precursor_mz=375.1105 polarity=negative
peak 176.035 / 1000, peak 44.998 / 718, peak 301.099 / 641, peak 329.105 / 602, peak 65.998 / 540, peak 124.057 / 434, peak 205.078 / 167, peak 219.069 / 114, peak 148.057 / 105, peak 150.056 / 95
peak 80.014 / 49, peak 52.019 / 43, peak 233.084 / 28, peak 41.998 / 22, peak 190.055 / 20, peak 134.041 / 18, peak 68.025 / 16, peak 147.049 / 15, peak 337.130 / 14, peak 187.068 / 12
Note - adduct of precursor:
[M+HCOO]-
Identify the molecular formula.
C16H15FN4O3
Which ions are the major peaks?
329.105 C16H14FN4O3-; 219.069 C10H8FN4O-; 124.057 C7H7FN-
Please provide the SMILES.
Cc1c(F)cccc1NC(=O)c1cn(CC(O)c2ccco2)nn1
Instrument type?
Orbitrap ID-X
Collision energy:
merged NCE 15/20/60
